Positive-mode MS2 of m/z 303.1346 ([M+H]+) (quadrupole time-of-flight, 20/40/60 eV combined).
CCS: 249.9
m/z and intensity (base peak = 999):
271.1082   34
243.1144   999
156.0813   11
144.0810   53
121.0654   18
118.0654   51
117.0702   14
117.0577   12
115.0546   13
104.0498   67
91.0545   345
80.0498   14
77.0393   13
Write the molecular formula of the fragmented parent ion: C16H19N2O4+. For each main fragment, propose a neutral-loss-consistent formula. 271.1082 C15H15N2O3+, 243.1144 C14H15N2O2+, 144.0810 C10H10N+, 118.0654 C8H8N+, 104.0498 C7H6N+, 91.0545 C7H7+. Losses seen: CH4O (methanol) to 271.1082. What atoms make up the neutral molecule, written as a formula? C16H18N2O4. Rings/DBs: 9. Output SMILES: COC(C(=O)N1CC(c2cc(CO)on2)C1)c1ccccc1.
